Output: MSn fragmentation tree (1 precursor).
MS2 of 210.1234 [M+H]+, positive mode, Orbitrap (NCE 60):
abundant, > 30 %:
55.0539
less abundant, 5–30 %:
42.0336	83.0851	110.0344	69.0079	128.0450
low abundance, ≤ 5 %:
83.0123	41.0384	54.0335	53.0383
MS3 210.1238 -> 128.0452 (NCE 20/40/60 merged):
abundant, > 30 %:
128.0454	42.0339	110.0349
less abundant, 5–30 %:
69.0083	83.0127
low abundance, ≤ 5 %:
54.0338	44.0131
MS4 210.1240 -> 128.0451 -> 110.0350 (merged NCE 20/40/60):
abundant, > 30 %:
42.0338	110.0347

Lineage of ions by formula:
C10H16N3O2+ -(C6H10)-> C4H6N3O2+ -(H2O)-> C4H4N3O+
{"formula": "C10H15N3O2", "smiles": "Cc1c(C(=O)O)nnn1CC1CCCC1"}
